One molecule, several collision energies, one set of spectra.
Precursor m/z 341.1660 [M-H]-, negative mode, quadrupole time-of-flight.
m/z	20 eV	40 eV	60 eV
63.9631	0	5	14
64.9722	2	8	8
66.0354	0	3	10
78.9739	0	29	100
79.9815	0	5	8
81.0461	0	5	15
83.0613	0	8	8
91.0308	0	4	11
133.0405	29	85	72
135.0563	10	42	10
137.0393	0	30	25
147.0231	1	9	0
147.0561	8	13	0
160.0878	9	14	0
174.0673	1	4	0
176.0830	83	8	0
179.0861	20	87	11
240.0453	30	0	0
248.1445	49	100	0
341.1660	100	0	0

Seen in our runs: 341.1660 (C15H25N4O3S-) tops the low-energy scan, 78.9739 (HNO2S-) tops the high-energy scan.
FORMULA: C15H26N4O3S
SMILES: C(C)CN(CCC)S(=O)(=O)N1CCN(C(=O)c2ccc[nH]2)CC1
